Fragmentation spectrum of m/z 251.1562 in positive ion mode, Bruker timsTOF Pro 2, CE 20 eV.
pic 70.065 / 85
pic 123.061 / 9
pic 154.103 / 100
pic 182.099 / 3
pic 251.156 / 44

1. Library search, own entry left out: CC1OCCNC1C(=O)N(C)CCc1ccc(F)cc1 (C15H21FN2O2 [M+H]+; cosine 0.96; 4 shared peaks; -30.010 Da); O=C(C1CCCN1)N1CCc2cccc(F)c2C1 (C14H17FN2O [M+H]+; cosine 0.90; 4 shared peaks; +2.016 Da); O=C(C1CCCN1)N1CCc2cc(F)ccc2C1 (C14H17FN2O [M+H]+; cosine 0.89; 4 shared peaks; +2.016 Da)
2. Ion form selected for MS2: [M+H]+
3. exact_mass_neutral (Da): 250.1481
4. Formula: C14H19FN2O
5. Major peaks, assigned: 182.099 C10H13FNO+, 154.103 C9H13FN+, 123.061 C8H8F+, 70.065 C4H8N+
6. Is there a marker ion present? 70.065 = pyrrolinium (proline/pyrrolidine immonium)
7. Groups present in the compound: amide; secondary amine; benzene ring; pyrrolidine; aryl fluoride
8. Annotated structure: C1CNC(C(=O)N(C)CCc2ccccc2F)C1
9. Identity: N-[2-(2-fluorophenyl)ethyl]-N-methylpyrrolidine-2-carboxamide
